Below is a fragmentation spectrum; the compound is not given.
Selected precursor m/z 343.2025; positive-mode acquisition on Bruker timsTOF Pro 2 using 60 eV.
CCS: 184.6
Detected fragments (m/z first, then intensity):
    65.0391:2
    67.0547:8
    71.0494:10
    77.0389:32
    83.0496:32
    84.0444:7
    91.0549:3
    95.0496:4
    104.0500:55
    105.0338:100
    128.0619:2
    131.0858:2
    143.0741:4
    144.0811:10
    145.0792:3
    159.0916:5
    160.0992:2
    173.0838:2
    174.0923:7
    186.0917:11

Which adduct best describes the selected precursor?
[M+H]+
Anyone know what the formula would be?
C20H26N2O3
In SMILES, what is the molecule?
CCOC1CC(CC(=O)NCCc2nc(-c3ccccc3)oc2C)C1
